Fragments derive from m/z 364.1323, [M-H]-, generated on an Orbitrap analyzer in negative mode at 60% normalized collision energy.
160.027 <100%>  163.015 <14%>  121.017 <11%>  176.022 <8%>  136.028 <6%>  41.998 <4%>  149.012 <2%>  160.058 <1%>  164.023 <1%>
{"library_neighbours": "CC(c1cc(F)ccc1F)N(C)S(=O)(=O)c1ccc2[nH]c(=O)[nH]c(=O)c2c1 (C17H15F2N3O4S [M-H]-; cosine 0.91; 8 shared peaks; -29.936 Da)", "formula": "C17H23N3O4S", "fragments": "160.027 C8H4N2O2-, 41.998 CNO-", "smiles": "c12ccc(S(=O)(=O)N(C)C(C)C3CCCCC3)cc1c(=O)[nH]c(=O)[nH]2", "name": "N-(1-cyclohexylethyl)-N-methyl-2,4-dioxo-1,2,3,4-tetrahydroquinazoline-6-sulfonamide"}
